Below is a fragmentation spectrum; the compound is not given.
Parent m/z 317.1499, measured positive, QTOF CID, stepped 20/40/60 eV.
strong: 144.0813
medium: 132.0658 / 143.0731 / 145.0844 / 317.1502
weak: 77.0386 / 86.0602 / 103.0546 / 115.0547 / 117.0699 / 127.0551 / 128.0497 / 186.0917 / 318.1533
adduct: [M+H]+
neutral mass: 316.1423
fragments: 186.0917 C12H12NO+, 144.0813 C10H10N+, 143.0731 C10H9N+, 132.0658 C5H10NO3+, 128.0497 C9H6N+
formula: C17H20N2O4
groups: carboxylic acid, amide, benzene ring, indole, morpholine
smiles: Cn1cc(CCC(=O)N2CCOC(C(=O)O)C2)c2ccccc21
name: 4-[3-(1-methyl-1H-indol-3-yl)propanoyl]morpholine-2-carboxylic acid
